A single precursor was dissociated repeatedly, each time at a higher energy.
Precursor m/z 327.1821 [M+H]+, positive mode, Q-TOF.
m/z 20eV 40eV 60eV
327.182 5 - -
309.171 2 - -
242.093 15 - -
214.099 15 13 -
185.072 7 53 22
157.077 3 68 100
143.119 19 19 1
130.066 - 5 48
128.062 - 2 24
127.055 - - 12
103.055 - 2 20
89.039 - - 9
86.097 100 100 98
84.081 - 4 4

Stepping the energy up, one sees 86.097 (C5H12N+) lose its lead to 157.077 (C10H9N2+).
Chemical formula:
C18H22N4O2
Inferred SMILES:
C1CCCN(C(=O)CNC(=O)Cc2ccc(-n3cccn3)cc2)C1
